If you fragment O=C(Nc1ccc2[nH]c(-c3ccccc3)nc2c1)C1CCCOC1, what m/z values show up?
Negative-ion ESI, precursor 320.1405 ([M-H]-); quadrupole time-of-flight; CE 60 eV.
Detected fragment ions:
intense, over 30% | 207.0799
moderate, 5 to 30% | 180.0688 218.0715 234.0665
faint, up to 5% | 193.0765
